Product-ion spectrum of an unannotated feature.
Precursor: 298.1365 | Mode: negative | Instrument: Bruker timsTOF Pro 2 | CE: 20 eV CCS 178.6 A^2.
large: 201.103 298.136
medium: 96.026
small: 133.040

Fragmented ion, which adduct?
[M-H]-
What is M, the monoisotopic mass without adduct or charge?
299.1434
Give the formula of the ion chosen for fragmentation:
C17H17FN3O-
Give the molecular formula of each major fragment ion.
201.103 C12H13N2O-; 96.026 C5H3FN-
Assignment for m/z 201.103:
C12H13N2O-
Neutral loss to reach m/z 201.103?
C5H4FN
Neutral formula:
C17H18FN3O
Compute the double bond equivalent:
10
Enter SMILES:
O=C(Nc1cccc(NC2CCCC2)c1)c1ccncc1F
